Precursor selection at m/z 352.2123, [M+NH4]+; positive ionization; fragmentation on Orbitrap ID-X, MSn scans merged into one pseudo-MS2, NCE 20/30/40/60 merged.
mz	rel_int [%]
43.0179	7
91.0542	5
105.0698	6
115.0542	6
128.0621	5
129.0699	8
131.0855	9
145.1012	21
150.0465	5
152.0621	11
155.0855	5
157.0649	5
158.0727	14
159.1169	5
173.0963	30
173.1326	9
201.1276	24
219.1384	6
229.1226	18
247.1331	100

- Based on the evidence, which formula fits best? C19H26O5
